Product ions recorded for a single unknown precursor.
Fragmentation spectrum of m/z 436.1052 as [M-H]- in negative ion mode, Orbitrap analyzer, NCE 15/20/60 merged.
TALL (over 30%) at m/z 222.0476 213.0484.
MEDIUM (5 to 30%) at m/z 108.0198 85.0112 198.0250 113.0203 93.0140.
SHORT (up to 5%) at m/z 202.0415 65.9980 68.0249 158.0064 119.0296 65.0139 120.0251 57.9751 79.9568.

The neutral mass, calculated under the [M-H]- assumption, is 436.1052 + 1.0073 = 437.1125 Da.
Accurate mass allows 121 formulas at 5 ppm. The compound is C22H17F2N5OS (+0.7 ppm, 16 rings plus double bonds).
Fragment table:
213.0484 C12H9N2S-, loss of C10H7F2N3O
113.0203 C6H3F2-, loss of C16H13N5OS
108.0198 C4H2N3O-, loss of C18H14F2N2S
93.0140 C6H2F-, loss of C16H14FN5OS
Substructure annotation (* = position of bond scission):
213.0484 *C(C)c1nc(-c2ccc(C#N)cc2)cs1
113.0203 *c1cc(F)ccc1F
108.0198 *C(*)(O)Cn1cncn1
What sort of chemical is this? Benzenoids > Benzene and substituted derivatives > Phenylpropanes
What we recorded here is Isavuconazole, with formula C22H17F2N5OS and SMILES CC(c1nc(-c2ccc(C#N)cc2)cs1)C(O)(Cn1cncn1)c1cc(F)ccc1F.
